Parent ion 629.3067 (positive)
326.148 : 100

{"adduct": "[2M+Na]+", "neutral_mass": "303.1583", "formula": "C16H21N3O3", "fragments": "326.148 C16H21N3NaO3+", "instrument": "Bruker timsTOF Pro 2", "collision_energy": "20/40/60 eV combined", "ccs": "251.2"}
